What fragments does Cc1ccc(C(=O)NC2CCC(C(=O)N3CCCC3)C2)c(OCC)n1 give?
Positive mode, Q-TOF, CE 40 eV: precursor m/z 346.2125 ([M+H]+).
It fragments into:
tall [>30%]	164.0709 [C9H10NO2+] 136.0398 [C7H6NO2+]
medium [5-30%]	166.1231 [C10H16NO+] 108.0447 [C6H6NO+] 98.0605 [C5H8NO+]
short [<5%]	138.0555 [C7H8NO2+] 136.0761 [C8H10NO+] 135.0559 [C7H7N2O+] 120.0448 [C7H6NO+]
Collision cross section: 189.1
